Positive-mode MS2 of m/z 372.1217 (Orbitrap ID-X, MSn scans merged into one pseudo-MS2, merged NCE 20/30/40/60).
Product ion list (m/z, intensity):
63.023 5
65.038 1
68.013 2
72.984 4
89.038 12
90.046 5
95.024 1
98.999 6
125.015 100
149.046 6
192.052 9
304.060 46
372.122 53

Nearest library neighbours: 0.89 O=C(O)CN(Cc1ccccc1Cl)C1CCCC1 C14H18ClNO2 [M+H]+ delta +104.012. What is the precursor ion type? [M+H]+. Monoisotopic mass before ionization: 371.1149. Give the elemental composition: C18H18ClN5O2. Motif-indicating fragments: 125.015 = chlorobenzyl. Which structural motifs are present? benzene ring; pyrimidine; aryl chloride. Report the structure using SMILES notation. O=c1[nH]c2nc(NCc3ccccc3Cl)ncc2c(=O)n1C1CCCC1.
